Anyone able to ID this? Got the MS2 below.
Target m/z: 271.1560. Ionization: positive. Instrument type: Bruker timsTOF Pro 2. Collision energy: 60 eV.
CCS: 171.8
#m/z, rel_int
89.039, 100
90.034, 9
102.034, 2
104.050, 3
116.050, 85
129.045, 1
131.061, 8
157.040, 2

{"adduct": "[M+H]+", "formula": "C15H18N4O", "smiles": "CC(C)(C)Cc1nnc(NCc2cccc(C#N)c2)o1"}
